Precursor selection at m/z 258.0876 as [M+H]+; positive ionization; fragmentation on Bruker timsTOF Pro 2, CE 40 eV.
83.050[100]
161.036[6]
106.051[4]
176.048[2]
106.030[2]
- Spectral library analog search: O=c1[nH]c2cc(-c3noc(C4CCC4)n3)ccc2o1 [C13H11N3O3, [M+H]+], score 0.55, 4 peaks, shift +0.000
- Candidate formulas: C13H11N3O3 (+1.1 ppm), C9H15F3NO2P (+4.2 ppm), C8H20ClN3S2 (+6.2 ppm); 22 CHNOPSFCl formulas within 10 ppm
- State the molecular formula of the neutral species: C13H11N3O3
- Which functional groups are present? benzene ring
- Resolved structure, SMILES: CC1CC1c1nc(-c2ccc3oc(=O)[nH]c3c2)no1
